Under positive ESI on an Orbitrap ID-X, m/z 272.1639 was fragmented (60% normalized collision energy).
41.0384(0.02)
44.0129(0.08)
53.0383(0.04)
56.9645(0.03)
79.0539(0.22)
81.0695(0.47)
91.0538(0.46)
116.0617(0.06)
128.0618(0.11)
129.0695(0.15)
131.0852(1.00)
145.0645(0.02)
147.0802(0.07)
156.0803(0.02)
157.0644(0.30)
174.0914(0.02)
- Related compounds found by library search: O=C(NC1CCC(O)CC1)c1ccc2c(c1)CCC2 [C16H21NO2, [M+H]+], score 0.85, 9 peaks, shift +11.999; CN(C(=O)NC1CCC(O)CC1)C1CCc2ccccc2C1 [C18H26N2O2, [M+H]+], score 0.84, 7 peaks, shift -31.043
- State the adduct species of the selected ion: [M+H]+
- Candidate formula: C17H21NO2
- Peak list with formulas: 157.0644 C11H9O+, 131.0852 C10H11+, 129.0695 C10H9+, 128.0618 C10H8+, 91.0538 C7H7+, 81.0695 C6H9+, 79.0539 C6H7+, 44.0129 CH2NO+
- functional_groups: amide, alcohol, benzene ring
- Proposed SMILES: O=C(NC1CCC(O)CC1)c1ccc2c(c1)CCC=C2
